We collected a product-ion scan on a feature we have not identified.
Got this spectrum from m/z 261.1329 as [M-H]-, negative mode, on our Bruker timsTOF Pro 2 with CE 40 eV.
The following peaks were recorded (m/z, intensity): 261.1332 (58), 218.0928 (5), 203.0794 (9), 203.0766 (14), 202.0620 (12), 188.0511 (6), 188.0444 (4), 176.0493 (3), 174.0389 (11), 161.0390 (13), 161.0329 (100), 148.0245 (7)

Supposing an [M-H]- ion, M works out to 261.1329 + 1.0073 = 262.1402 Da.
11 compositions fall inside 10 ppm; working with C11H17F3N4 (-1.4 ppm; RDBE 4).
Peak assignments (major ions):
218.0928 C9H11F3N3-, loss of C2H5N
203.0794 C9H10F3N2-, loss of C2H6N2
188.0444 C7H5F3N3-, loss of C4H11N
174.0389 C7H5F3N2-, loss of C4H11N2
161.0329 C6H4F3N2-, loss of C5H12N2
148.0245 C5H3F3N2-, loss of C6H13N2
Answer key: 2-{3-[5-(trifluoromethyl)-1H-pyrazol-3-yl]piperidin-1-yl}ethan-1-amine (C11H17F3N4); SMILES NCCN1CCCC(c2cc(C(F)(F)F)[nH]n2)C1
